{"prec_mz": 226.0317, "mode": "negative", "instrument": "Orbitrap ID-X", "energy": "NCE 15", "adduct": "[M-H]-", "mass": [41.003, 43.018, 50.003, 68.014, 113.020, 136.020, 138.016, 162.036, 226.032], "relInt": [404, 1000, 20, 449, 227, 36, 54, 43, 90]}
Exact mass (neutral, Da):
227.0394
Write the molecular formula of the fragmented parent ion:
C10H6F2NO3-
Mass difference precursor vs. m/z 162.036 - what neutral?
CHFO2
Which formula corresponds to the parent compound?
C10H7F2NO3
Write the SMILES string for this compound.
O=C(O)C1CC(c2cc(F)ccc2F)=NO1
